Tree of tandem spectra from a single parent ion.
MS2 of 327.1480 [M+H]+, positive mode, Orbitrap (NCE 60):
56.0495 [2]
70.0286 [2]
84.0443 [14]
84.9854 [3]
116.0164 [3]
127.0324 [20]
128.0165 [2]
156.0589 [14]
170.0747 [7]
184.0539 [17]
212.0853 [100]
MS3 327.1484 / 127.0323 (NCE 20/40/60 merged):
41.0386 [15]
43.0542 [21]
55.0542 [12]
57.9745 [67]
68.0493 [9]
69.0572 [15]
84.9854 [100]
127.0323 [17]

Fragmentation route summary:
C14H23N4O3S+, minus C9H16N2O3 gives C5H7N2S+
- Suggest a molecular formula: C14H22N4O3S
- Write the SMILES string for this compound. CC(C)c1nnc(N2CCOC(C(=O)N3CCOCC3)C2)s1
